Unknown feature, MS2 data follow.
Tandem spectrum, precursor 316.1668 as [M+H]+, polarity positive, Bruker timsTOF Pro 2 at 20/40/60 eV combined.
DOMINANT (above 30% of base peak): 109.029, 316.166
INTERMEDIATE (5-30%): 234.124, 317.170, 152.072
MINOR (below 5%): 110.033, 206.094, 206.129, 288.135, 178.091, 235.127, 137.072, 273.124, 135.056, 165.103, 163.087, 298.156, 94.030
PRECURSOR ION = C17H22N3O3+
FORMULA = C17H21N3O3
GROUPS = amide, aniline nitrogen, pyridine, piperazine, furan
SMILES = CCOc1cccc(N2CCN(C(=O)c3ccc(C)o3)CC2)n1
